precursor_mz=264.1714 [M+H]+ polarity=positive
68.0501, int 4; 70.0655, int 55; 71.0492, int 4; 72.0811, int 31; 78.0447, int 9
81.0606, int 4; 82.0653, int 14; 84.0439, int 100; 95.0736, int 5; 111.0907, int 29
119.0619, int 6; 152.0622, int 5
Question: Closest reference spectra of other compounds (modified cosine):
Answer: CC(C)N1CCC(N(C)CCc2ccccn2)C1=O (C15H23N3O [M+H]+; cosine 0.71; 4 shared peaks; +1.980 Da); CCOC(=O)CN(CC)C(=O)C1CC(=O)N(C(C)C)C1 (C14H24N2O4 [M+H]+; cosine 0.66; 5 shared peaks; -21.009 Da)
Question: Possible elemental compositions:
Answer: C7H21N9S (+0.2 ppm), C14H21N3O2 (+2.8 ppm), C12H26NO3P (-3.4 ppm), C13H26ClNO2 (-4.1 ppm), C11H25N3O2S (-10.0 ppm); 8 CHNOPSFCl formulas within 10 ppm
Question: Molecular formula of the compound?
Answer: C14H21N3O2
Question: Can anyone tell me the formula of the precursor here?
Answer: C14H22N3O2+
Question: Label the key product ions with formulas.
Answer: 84.0439 C4H6NO+, 72.0811 C4H10N+, 70.0655 C4H8N+
Question: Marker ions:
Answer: 70.0655 = pyrrolinium (proline/pyrrolidine immonium)
Question: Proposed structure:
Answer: CC(C)N1CC(C(=O)N(CCC#N)C2CC2)CC1=O
Question: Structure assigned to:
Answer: N-(2-cyanoethyl)-N-cyclopropyl-5-oxo-1-(propan-2-yl)pyrrolidine-3-carboxamide
Question: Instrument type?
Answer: Bruker timsTOF Pro 2
Question: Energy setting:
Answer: 60 eV
Question: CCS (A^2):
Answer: 155.5
